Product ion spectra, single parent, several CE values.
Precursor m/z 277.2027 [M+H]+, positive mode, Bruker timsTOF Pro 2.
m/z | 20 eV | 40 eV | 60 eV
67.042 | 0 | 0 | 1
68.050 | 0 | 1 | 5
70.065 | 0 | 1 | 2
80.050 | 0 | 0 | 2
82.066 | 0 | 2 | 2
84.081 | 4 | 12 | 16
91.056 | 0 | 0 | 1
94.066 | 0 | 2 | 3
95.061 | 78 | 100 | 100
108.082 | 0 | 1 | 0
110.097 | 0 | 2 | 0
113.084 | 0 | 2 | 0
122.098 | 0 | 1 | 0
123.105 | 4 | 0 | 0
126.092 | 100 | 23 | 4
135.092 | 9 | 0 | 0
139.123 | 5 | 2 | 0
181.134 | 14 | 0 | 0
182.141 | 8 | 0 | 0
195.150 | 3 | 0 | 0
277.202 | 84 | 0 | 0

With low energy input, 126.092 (C7H12NO+) is the prominent product ion; with high energy input, 95.061 (C5H7N2+) is.
Formula: C15H24N4O
Smiles: CC(=O)N(CC1CCCN1Cc1ccnn1C)C1CC1
Name: N-cyclopropyl-N-({1-[(1-methyl-1H-pyrazol-5-yl)methyl]pyrrolidin-2-yl}methyl)acetamide
